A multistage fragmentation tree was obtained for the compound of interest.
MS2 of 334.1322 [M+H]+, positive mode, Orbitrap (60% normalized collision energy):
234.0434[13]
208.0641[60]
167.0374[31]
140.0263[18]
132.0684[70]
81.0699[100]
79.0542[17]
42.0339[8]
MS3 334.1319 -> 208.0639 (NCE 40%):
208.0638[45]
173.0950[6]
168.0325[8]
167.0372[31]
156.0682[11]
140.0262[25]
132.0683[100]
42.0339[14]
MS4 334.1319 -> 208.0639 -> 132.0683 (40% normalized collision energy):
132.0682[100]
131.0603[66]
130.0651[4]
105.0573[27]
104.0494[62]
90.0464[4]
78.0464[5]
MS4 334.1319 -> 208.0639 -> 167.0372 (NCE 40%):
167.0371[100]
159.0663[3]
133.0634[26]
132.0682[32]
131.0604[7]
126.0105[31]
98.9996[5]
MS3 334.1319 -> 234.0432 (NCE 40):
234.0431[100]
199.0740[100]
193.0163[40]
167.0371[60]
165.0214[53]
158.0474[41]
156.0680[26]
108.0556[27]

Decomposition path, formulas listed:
C17H21ClN3O2+ -(C7H10O2)-> C10H11ClN3+ -(C2H3N)-> C8H8ClN2+
C17H21ClN3O2+ -(C6H12O)-> C11H9ClN3O+
Formula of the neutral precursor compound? C17H20ClN3O2. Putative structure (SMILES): Cc1cc(NC(=O)C2CCC(C)(C)O2)n(-c2ccc(Cl)cc2)n1.
